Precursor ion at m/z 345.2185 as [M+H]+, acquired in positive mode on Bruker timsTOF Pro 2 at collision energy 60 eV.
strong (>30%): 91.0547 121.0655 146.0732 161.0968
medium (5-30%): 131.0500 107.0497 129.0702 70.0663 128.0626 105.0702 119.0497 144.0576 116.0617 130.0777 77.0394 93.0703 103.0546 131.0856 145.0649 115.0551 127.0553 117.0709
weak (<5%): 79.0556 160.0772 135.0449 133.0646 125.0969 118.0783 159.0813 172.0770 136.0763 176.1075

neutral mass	344.2100
precursor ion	C20H29N2O3+
fragments	161.0968 C11H13O+, 146.0732 C10H10O+, 131.0500 C9H7O+, 129.0702 C10H9+, 121.0655 C8H9O+, 107.0497 C7H7O+, 91.0547 C7H7+, 70.0663 C4H8N+
diagnostic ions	91.0547 = benzyl/tropylium, 70.0663 = pyrrolinium (proline/pyrrolidine immonium)
formula	C20H28N2O3
rdbe	8
groups	methoxy; urea; benzene ring; pyrrolidine
smiles	C=C(C)C1OCCC1CNC(=O)N1CCCC1c1ccccc1OC
